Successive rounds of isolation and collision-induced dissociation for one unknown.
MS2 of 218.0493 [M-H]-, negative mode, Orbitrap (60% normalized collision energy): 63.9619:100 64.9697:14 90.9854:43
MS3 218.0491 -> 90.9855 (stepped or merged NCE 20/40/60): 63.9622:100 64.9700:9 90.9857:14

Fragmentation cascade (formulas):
C8H12NO4S- -(C6H9NO2)-> C2H3O2S-
1. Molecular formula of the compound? C8H13NO4S
2. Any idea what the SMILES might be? CC12CCCN1S(=O)(=O)C(C(=O)O)C2
